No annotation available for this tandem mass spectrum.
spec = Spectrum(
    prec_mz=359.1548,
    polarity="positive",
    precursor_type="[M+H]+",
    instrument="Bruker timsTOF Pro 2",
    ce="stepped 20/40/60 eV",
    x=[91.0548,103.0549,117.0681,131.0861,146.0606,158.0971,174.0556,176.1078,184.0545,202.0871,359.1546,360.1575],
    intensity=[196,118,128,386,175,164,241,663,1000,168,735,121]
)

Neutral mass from [M+H]+: 359.1548 - 1.0073 = 358.1475 Da.
Formula: C18H22N4O2S, +3.3 ppm, RDBE 10 (one of 75 candidates at 10 ppm).
Assign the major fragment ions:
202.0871 C12H12NO2+, loss of C6H11N3S
184.0545 C7H10N3OS+, loss of C11H13NO
176.1078 C11H14NO+, loss of C7H9N3OS
174.0556 C10H8NO2+, loss of C8H15N3S
146.0606 C9H8NO+, loss of C9H15N3OS
131.0861 C10H11+, loss of C8H12N4O2S
91.0548 C7H7+, loss of C11H16N4O2S; benzyl/tropylium
Matched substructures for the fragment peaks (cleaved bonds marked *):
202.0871 *C(=O)N1CCC2(C1)OCc1ccccc12
184.0545 *C(=O)Nc1nnc(CCCC)s1
176.1078 *N1CCC2(C1)OCc1ccccc12
91.0548 *Cc1ccccc1*
So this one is N-(5-butyl-1,3,4-thiadiazol-2-yl)-3H-spiro[2-benzofuran-1,3'-pyrrolidine]-1'-carboxamide, C18H22N4O2S, with SMILES c1ccc2c(c1)COC21CCN(C(=O)Nc2nnc(CCCC)s2)C1.
Other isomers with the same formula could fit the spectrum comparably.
